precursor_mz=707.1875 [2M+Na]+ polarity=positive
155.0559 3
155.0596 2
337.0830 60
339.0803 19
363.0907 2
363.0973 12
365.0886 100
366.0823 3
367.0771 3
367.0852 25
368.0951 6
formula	C16H15ClN6O
smiles	Cc1cccnc1CNC(=O)Cn1nnc(-c2ccc(Cl)cc2)n1
instrument	Bruker timsTOF Pro 2
collision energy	stepped 20/40/60 eV
ccs	260.7
